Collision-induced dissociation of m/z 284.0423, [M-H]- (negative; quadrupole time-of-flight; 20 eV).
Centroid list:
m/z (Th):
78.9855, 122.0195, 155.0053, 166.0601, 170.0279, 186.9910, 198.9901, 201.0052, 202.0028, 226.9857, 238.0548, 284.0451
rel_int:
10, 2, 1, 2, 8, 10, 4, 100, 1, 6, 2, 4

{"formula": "C12H15NO3S2", "fragments": "226.9857 C9H7O3S2-; 201.0052 C8H9O2S2-; 198.9901 C8H7O2S2-; 186.9910 C7H7O2S2-; 78.9855 CH3O2S-", "smiles": "C=CCNC(=O)CSc1ccc(S(C)(=O)=O)cc1"}
